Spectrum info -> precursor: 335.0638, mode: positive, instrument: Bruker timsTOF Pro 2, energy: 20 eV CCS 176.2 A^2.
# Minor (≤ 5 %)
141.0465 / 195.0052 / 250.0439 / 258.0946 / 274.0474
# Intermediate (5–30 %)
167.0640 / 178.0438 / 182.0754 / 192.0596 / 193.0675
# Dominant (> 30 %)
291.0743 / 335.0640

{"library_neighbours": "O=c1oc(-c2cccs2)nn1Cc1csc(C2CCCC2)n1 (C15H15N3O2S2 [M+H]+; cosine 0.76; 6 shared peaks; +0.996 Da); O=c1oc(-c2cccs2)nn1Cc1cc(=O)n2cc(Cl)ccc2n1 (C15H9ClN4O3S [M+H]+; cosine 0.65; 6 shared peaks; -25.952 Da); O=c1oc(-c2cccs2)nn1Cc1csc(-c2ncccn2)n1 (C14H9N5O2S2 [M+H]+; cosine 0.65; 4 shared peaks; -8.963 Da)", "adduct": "[M+H]+", "candidate_formulas": "C13H14Cl2F2N4 (+0.5 ppm), C14H14N4O2S2 (+2.1 ppm), C24H11Cl (+4.8 ppm), C10H12ClFN6O4 (-8.2 ppm); 112 CHNOPSFCl formulas within 10 ppm", "formula": "C14H14N4O2S2", "fragments": "291.0743 C13H15N4S2+, 167.0640 C8H11N2S+", "rdbe": "10", "smiles": "CN(c1nc(Cn2nc(-c3cccs3)oc2=O)cs1)C1CC1", "name": "3-({2-[cyclopropyl(methyl)amino]-1,3-thiazol-4-yl}methyl)-5-(thiophen-2-yl)-2,3-dihydro-1,3,4-oxadiazol-2-one"}
